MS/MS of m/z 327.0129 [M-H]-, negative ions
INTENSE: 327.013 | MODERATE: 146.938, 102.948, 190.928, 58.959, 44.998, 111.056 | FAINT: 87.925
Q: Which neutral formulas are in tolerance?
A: C14H14Cl2N2OS (-0.6 ppm), C10H9N4O7P (-2.2 ppm), C17H7ClF2N2O (-4.0 ppm); 58 CHNOPSFCl formulas within 5 ppm
Q: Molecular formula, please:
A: C14H14Cl2N2OS
Q: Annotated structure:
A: CC(C)C(=O)Nc1ncc(Cc2cccc(Cl)c2Cl)s1
Q: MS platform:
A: Orbitrap ID-X, MSn scans merged into one pseudo-MS2
Q: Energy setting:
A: NCE 20/40/45/60 merged
